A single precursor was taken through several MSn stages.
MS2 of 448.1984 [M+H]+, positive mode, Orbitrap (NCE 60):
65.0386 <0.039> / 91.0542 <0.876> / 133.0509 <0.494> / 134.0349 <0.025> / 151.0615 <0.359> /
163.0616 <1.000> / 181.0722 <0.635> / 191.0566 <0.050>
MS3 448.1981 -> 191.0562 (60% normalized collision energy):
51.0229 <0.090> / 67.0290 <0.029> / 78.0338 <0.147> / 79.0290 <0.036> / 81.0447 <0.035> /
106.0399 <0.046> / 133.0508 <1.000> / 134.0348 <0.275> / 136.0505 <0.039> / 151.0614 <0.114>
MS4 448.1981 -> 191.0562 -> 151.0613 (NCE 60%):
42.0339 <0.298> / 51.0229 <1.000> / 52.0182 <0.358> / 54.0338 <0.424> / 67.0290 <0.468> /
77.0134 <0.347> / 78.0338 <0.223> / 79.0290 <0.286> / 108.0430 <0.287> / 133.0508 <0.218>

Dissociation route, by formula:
C24H26N5O4+ -(C16H19NO2)-> C8H7N4O2+ -(C2O)-> C6H7N4O+
Formula: C24H25N5O4
Smiles: COc1cccc(C(O)CN(Cc2ccccc2)C(=O)Cn2cnc3c(cnn3C)c2=O)c1
